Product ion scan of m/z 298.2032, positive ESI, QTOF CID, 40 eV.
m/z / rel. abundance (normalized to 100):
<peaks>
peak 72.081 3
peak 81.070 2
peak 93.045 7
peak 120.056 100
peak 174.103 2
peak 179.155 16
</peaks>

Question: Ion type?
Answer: [M+H]+
Question: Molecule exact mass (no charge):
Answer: 297.1953
Question: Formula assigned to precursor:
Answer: C17H24N5+
Question: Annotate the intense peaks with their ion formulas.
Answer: 179.155 C11H19N2+; 120.056 C6H6N3+; 93.045 C5H5N2+
Question: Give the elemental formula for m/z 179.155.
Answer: C11H19N2+
Question: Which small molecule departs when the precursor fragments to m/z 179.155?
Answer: C6H5N3
Question: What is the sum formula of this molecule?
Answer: C17H23N5
Question: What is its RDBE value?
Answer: 9
Question: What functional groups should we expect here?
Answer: secondary amine, nitrile, pyridine
Question: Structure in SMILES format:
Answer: CC(C)C(NC1CCCC(C#N)C1)c1nnc2ccccn12
